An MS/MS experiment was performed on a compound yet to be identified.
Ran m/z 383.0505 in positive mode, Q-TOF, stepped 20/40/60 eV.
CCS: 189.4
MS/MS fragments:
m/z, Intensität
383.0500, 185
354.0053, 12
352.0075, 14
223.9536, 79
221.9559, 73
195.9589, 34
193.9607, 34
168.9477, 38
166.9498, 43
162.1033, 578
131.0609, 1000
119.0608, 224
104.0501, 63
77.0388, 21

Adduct [M+H]+ -> M = 383.0505 - 1.0073 = 382.0432 Da
Allowing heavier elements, C18H15BrN4O fits at +0.8 ppm (RDBE 13).
What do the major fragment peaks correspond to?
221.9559 C9H5BrNO+, loss of C9H11N3
193.9607 C8H5BrN+, loss of C10H11N3O
162.1033 C9H12N3+, loss of C9H4BrNO
131.0609 C8H7N2+, loss of C10H9BrN2O
119.0608 C7H7N2+, loss of C11H9BrN2O
Each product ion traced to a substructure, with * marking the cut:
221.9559 *C(=O)c1cc2cc(Br)ccc2[nH]1
193.9607 *c1cc2cc(Br)ccc2[nH]1
162.1033 *N(C)Cc1nc2ccccc2[nH]1
131.0609 *Cc1nc2ccccc2[nH]1
The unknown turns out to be N-[(1H-1,3-benzodiazol-2-yl)methyl]-5-bromo-N-methyl-1H-indole-2-carboxamide; its formula is C18H15BrN4O and its SMILES is CN(Cc1nc2ccccc2[nH]1)C(=O)c1cc2cc(Br)ccc2[nH]1.
